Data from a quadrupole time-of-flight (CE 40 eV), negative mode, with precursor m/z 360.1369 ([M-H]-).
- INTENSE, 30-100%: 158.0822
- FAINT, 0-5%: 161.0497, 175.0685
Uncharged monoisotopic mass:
361.1438
Candidate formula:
C18H20FN3O4
Which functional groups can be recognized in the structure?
carboxylic acid; amide; benzene ring; pyrazole; aryl fluoride
Structure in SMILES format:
O=C(O)CN(C(=O)Cc1ccn(-c2ccc(F)cc2)n1)C1CCOCC1
